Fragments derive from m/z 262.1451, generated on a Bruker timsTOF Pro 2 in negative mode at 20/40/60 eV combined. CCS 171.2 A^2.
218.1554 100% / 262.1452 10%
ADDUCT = [M-H]-
CANDIDATE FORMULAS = C15H21NO3 (+0.9 ppm), C8H21N7OS (-1.7 ppm), C12H22FNO4 (-3.5 ppm), C9H22N5O2P (+4.8 ppm), C8H18FN7O2 (+6.7 ppm); 8 CHNOPSFCl formulas within 10 ppm
FORMULA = C15H21NO3
FRAGMENTS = 218.1554 C14H20NO-
NEUTRAL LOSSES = CO2 (carbon dioxide) to 218.1554
RDBE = 6
SMILES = CC=CCC1CCCN(Cc2ccc(C(=O)O)o2)C1
